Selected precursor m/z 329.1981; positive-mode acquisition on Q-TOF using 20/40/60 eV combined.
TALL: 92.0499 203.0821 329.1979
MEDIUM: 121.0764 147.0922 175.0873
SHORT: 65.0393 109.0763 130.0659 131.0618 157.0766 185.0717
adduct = [M+H]+
neutral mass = 328.1899
precursor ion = C18H25N4O2+
fragments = 203.0821 C11H11N2O2+; 175.0873 C10H11N2O+; 147.0922 C9H11N2+; 121.0764 C7H9N2+; 92.0499 C6H6N+
formula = C18H24N4O2
rdbe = 9
groups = lactam, pyridine
smiles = O=C1CC(c2nc(CCC(C)(C)C)no2)CN1Cc1ccccn1
name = 4-[3-(3,3-dimethylbutyl)-1,2,4-oxadiazol-5-yl]-1-[(pyridin-2-yl)methyl]pyrrolidin-2-one
